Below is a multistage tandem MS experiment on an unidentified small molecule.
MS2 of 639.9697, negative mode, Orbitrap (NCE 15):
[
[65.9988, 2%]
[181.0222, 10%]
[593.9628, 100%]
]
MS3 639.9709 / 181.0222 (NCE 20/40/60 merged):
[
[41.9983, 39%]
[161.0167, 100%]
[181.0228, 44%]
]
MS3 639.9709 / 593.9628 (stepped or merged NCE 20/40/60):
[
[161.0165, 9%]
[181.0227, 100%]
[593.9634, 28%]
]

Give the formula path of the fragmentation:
C21H15Cl3F6N3O5S-, minus CH2O2 gives C20H13Cl3F6N3O3S-
Determine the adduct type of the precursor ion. [M+HCOO]-. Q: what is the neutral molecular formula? C20H14Cl3F6N3O3S. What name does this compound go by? Lotilaner. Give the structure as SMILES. Cc1cc(C2=NOC(c3cc(Cl)c(Cl)c(Cl)c3)(C(F)(F)F)C2)sc1C(=O)NCC(=O)NCC(F)(F)F.
